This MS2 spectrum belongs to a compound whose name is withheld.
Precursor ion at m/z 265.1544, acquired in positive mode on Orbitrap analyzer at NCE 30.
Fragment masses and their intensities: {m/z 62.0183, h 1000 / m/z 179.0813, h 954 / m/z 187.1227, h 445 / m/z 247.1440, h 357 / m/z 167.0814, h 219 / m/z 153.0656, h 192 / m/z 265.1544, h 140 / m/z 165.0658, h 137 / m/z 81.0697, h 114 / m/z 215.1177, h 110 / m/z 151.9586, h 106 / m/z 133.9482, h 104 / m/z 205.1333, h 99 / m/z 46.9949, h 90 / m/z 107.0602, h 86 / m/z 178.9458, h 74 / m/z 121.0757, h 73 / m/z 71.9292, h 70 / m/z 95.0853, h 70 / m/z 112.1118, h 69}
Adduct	[M+H]+
Precursor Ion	C14H21N2O3+
Fragments	247.1440 C14H19N2O2+, 187.1227 C12H15N2+, 179.0813 C9H11N2O2+, 167.0814 C8H11N2O2+, 153.0656 C7H9N2O2+
Formula	C14H20N2O3
Name	methyl 6-{[(2-hydroxycyclopentyl)methyl](methyl)amino}pyridine-2-carboxylate
Smiles	COC(=O)c1cccc(N(C)CC2CCCC2O)n1
